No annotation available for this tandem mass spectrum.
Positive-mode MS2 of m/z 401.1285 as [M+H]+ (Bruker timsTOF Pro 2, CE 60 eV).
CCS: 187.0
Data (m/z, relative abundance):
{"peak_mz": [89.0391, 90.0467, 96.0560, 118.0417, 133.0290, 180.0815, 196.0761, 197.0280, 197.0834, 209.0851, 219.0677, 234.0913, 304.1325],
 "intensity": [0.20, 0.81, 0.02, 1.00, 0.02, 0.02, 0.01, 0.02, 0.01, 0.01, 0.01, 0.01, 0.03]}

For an [M+H]+ ion, the uncharged species has mass 401.1285 - 1.0073 = 400.1212 Da.
Formula: C19H20N4O4S, +1.7 ppm, RDBE 12 (one of 179 candidates at 10 ppm).
Candidate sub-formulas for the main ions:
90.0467 C7H6+, loss of C12H15N4O4S
89.0391 C7H5+, loss of C12H16N4O4S
Likely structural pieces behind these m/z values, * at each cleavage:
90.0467 *Cc1ccc(*)cc1
89.0391 *Cc1ccc(*)cc1
Compound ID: 4-(methanesulfonylmethyl)-N-{3-[2-(1H-1,2,4-triazol-1-yl)ethoxy]phenyl}benzamide; molecular formula C19H20N4O4S; SMILES CS(=O)(=O)Cc1ccc(C(=O)Nc2cccc(OCCn3cncn3)c2)cc1
